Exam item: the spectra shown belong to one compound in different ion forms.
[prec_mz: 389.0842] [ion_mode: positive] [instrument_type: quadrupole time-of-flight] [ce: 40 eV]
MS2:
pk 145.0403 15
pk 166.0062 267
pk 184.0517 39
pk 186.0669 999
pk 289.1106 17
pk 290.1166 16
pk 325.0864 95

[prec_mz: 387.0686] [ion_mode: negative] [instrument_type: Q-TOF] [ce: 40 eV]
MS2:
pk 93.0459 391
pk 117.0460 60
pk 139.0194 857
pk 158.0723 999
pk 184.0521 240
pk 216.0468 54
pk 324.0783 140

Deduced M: 388.0769 from 389.0842 as [M+H]+, 388.0759 from 387.0686 as [M-H]-.
1. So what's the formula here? C18H17ClN4O2S
2. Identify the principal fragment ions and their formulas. from the [M+H]+ precursor, 325.0864 C17H14ClN4O+, 186.0669 C10H8N3O+
3. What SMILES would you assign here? Cc1c(C(=O)Nc2ccc(Cl)c(CS(C)=O)c2)cnn1-c1ccccn1
